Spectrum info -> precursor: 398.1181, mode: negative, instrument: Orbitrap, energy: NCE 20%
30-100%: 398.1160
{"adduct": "[M-H]-", "formula": "C20H21N3O4S", "precursor_ion": "C20H20N3O4S-"}
